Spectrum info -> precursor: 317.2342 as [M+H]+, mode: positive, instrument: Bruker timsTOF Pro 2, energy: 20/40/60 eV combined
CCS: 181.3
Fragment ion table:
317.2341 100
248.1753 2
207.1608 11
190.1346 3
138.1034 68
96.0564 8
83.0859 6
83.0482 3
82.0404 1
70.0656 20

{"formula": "C18H28N4O", "smiles": "O=C(C1CCCCC1)N1CCCC1c1nnc2n1CCCCC2"}
